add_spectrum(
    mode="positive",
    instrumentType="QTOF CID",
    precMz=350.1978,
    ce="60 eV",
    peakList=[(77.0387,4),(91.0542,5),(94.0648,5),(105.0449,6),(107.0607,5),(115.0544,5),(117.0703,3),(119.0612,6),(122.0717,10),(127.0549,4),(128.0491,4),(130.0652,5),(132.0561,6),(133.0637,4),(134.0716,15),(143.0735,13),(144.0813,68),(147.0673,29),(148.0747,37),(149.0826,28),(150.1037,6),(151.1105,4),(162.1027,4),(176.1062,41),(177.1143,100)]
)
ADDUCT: [M+H]+
PRECURSOR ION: C20H24N5O+
FRAGMENTS: 177.1143 C9H13N4+, 149.0826 C7H9N4+, 147.0673 C7H7N4+, 144.0813 C10H10N+, 143.0735 C10H9N+, 134.0716 C7H8N3+, 132.0561 C7H6N3+, 122.0717 C6H8N3+
FORMULA: C20H23N5O
RDBE: 12
GROUPS: amide, aniline nitrogen, benzene ring, indole
SMILES: CCNc1cc2c(nn1)CCN(C(=O)Cn1c(C)cc3ccccc31)C2
